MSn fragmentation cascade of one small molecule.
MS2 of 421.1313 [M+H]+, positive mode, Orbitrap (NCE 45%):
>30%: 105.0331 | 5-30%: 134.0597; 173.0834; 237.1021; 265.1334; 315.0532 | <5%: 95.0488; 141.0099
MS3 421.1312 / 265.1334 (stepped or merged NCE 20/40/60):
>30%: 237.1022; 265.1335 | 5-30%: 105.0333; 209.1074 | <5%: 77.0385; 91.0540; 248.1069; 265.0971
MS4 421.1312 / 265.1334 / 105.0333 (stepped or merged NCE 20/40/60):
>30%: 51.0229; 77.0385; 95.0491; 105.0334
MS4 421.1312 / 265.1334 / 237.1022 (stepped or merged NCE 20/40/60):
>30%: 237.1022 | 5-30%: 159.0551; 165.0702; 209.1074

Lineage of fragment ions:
C24H22ClN2O3+, minus C7H5ClO2 gives C17H17N2O+, minus C10H12N2 gives C7H5O+
C24H22ClN2O3+, minus C7H5ClO2 gives C17H17N2O+, minus C2H4 gives C15H13N2O+
Question: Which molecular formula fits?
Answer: C24H21ClN2O3
Question: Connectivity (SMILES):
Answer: O=C(COc1ccc(Cl)cc1)Nc1ccc2c(c1)N(C(=O)c1ccccc1)CCC2
